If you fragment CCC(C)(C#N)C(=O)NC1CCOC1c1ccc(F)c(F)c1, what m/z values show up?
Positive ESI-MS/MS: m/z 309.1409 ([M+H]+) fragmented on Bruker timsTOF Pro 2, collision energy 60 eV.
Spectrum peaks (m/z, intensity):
(115.054, 8);
(125.041, 8);
(127.036, 100);
(133.045, 10);
(139.036, 2);
(140.028, 3);
(141.017, 6);
(142.018, 4);
(145.045, 18);
(151.037, 6);
(153.053, 3);
(155.030, 3);
(155.054, 4);
(164.042, 4);
(190.050, 5);
(221.085, 4)
